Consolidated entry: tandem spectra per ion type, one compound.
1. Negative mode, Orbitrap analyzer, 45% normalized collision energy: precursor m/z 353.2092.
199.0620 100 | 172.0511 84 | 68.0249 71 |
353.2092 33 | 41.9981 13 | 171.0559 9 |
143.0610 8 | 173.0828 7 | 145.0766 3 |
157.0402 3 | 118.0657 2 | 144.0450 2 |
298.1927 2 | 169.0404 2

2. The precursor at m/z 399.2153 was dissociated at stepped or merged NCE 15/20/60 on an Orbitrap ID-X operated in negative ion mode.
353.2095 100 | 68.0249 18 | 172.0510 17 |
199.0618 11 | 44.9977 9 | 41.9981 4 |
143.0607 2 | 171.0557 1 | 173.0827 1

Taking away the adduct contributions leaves 354.2165 from 353.2092 as [M-H]-; 354.2171 from 399.2153 as [M+HCOO]-.
formula: C19H26N6O
fragments: from the [M-H]- precursor, 199.0620 C10H7N4O-, 173.0828 C9H9N4-, 143.0610 C9H7N2-, 68.0249 C2H2N3-, 41.9981 CNO-
smiles: c1(NC(=O)N2CCCC(N3CCCC3)C2)cccc(Cn2cncn2)c1
